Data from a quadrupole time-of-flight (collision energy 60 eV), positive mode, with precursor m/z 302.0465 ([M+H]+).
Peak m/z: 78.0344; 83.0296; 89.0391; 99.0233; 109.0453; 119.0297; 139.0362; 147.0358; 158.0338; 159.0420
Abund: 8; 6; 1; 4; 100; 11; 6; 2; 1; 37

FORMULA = C13H10F3NO2S
FRAGMENTS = 159.0420 C8H6F3+; 119.0297 C8H4F+; 109.0453 C7H6F+; 78.0344 C5H4N+
SMILES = c1ccnc(S(=O)(=O)Cc2ccccc2C(F)(F)F)c1
